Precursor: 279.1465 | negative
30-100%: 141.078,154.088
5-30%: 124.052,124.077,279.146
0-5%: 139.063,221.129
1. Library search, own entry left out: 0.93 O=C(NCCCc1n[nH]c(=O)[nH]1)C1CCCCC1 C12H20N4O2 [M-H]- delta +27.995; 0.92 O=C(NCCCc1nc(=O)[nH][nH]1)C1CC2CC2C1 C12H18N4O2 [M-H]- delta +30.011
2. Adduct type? [M-H]-
3. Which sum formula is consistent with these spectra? C13H20N4O3
4. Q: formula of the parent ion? C13H19N4O3-
5. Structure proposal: O=C(NCCCc1nc(=O)[nH][nH]1)C1OCC2CCCC21
6. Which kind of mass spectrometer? Bruker timsTOF Pro 2
7. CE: 40 eV
8. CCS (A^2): 163.4
